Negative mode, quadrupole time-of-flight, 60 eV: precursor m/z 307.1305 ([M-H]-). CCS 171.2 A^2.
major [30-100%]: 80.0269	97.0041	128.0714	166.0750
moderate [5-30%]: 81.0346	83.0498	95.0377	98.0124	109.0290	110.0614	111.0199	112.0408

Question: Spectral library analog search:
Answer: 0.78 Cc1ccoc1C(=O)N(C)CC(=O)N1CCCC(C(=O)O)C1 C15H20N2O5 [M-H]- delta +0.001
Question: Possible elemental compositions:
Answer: C14H26FO2PS (+0.8 ppm), C15H20N2O5 (+1.8 ppm), C16H21FN2OS (+6.2 ppm); 33 CHNOPSFCl formulas within 10 ppm
Question: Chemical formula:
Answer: C15H20N2O5
Question: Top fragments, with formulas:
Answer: 166.0750 C8H10N2O2-; 128.0714 C6H10NO2-; 110.0614 C6H8NO-; 81.0346 C5H5O-; 80.0269 C5H4O-
Question: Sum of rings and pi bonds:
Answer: 7
Question: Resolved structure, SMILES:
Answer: C(=O)(c1ccc(C)o1)N(C)CC(=O)N1CCCC(C(=O)O)C1
Question: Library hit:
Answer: 1-{2-[N-methyl-1-(5-methylfuran-2-yl)formamido]acetyl}piperidine-3-carboxylic acid
